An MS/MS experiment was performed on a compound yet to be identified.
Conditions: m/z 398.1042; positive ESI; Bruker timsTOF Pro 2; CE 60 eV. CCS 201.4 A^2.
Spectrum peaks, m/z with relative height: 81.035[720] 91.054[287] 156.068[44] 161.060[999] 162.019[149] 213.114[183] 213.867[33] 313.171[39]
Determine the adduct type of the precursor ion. [M+Na]+. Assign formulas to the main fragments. 161.060 C10H9O2+; 91.054 C7H7+; 81.035 C5H5O+. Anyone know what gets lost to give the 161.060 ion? C9H12NNaO3S. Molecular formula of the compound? C19H21NO5S. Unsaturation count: 10. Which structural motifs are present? amide, benzene ring, furan. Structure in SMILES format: C=CCOc1ccc(C(=O)N(Cc2ccco2)C2CCS(=O)(=O)C2)cc1.
